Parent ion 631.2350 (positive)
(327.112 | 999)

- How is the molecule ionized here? [2M+Na]+
- If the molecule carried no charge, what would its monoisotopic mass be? 304.1223
- What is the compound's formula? C16H17FN2O3
- Which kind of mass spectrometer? Bruker timsTOF Pro 2
- Which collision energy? 20 eV
- CCS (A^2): 250.1
